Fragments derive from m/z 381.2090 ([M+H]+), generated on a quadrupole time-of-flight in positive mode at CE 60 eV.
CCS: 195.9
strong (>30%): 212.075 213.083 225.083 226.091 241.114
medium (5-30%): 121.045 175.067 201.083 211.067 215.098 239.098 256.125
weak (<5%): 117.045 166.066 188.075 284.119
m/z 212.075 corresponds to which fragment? C13H9FN2+. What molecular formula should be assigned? C22H25FN4O. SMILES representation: O=C(NC1CC=CCC1)N1CCC(c2nccc(-c3ccc(F)cc3)n2)CC1.
